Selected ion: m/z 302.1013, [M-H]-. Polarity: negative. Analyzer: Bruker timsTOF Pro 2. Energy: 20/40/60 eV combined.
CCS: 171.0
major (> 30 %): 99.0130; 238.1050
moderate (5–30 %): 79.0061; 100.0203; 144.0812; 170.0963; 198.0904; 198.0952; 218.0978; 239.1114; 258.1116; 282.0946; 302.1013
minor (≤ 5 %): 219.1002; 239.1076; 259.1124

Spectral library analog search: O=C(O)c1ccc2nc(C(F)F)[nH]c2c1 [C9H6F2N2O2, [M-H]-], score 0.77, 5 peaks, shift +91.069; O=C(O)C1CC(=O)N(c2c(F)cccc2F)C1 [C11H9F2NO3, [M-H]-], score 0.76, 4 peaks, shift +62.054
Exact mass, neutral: 303.1082
Which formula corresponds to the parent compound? C14H16F3NO3
Main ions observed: 282.0946 C14H14F2NO3-; 258.1116 C13H15F3NO-; 238.1050 C13H14F2NO-; 218.0978 C13H13FNO-; 170.0963 C12H12N-; 144.0812 C10H10N-; 99.0130 C4H2FNO-
Which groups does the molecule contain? carboxylic acid, amide, benzene ring, trifluoromethyl
Top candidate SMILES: N(C(=O)CCC(F)(F)F)c1ccc(C(C)(C)C(=O)O)cc1
